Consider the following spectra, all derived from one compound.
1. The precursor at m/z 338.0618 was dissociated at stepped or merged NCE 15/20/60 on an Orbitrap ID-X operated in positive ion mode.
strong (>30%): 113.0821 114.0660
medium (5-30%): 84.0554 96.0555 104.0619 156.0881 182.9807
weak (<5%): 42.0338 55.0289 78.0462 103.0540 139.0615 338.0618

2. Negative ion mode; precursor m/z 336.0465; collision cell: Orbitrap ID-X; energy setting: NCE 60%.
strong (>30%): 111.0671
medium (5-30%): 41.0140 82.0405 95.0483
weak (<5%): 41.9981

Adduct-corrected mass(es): 337.0545 from 338.0618 as [M+H]+; 337.0538 from 336.0465 as [M-H]-.
1. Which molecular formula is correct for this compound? C13H16BrN5O
2. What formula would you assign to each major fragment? from the [M+H]+ precursor, 182.9807 C8H8Br+; 156.0881 C5H10N5O+; 113.0821 C4H9N4+; 104.0619 C8H8+; 84.0554 C3H6N3+
3. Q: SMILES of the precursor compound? Cc1nc(CNC(=O)NC(C)c2ccc(Br)cc2)n[nH]1
